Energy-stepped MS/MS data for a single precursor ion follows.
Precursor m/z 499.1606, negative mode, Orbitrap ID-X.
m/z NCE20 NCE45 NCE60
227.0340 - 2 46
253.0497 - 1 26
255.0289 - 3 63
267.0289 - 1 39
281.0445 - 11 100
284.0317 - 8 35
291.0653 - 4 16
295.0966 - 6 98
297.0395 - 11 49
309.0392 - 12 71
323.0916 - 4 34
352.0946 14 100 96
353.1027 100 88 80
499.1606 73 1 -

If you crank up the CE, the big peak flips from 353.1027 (C20H17O6-) to 281.0445 (C16H9O5-).
1. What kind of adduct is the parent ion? [M-H]-
2. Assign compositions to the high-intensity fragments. 353.1027 C20H17O6-, 352.0946 C20H16O6-, 323.0916 C19H15O5-, 309.0392 C17H9O6-, 297.0395 C16H9O6-, 295.0966 C18H15O4-, 291.0653 C18H11O4-, 284.0317 C15H8O6-
3. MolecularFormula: C26H28O10
4. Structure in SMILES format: CC(C)=CCc1c(O)cc(O)c2c(=O)c(OC3OC(C)C(O)C(O)C3O)c(-c3ccc(O)cc3)oc12
5. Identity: Baohuoside II
6. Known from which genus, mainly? Epimedium
